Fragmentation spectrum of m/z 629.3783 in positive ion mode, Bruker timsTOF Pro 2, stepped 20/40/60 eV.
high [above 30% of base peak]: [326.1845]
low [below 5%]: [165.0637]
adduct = [2M+Na]+
formula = C17H25N3O2
smiles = CC1(CNC(=O)NCC(C)(C)C(N)=O)Cc2ccccc2C1
